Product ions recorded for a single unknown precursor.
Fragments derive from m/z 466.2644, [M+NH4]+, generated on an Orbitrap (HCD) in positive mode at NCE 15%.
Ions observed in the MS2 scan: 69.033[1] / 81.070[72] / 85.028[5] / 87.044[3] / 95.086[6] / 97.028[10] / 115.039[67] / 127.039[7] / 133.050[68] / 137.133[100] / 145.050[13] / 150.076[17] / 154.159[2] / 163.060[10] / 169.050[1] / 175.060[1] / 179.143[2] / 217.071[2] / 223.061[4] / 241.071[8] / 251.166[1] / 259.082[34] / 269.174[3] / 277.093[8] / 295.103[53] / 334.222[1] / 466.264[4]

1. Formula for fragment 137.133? C10H17+
2. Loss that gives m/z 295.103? C10H21NO
3. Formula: C21H36O10
4. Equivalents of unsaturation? 4
5. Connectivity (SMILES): CC(C)=CCCC(C)=CCOC1OC(COC2OCC(O)(CO)C2O)C(O)C(O)C1O
